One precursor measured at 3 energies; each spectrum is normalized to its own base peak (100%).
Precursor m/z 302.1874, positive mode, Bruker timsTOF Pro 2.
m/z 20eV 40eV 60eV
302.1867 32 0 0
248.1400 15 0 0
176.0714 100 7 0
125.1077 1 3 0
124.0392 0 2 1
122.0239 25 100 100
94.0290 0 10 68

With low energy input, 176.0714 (C10H10NO2+) is the prominent product ion; with high energy input, 122.0239 (C6H4NO2+) is.
Q: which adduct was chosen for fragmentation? [M+H]+. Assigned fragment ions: 248.1400 C13H18N3O2+, 176.0714 C10H10NO2+, 122.0239 C6H4NO2+, 94.0290 C5H4NO+. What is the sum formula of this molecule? C17H23N3O2. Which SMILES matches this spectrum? O=C(c1ccc(OCC2CC2)nc1)N1CCN(C2CC2)CC1.
